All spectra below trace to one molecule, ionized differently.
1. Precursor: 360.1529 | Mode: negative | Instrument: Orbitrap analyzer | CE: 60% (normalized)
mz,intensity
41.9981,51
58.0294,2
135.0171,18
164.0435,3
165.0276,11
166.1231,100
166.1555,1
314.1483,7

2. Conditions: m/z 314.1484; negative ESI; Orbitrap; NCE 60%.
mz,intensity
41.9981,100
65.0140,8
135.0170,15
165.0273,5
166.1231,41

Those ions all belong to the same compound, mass 315.1547 from 360.1529 as [M+HCOO]-, 315.1557 from 314.1484 as [M-H]-.
- What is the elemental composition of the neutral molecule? C15H20F3N3O
- Which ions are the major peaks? from the [M+HCOO]- precursor, 314.1483 C15H19F3N3O-, 166.1231 C10H16NO-, 135.0171 C4H2F3N2-, 41.9981 CNO-
- What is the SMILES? O=C(NCc1ncc(C(F)(F)F)[nH]1)C1CC1C1CCCCC1
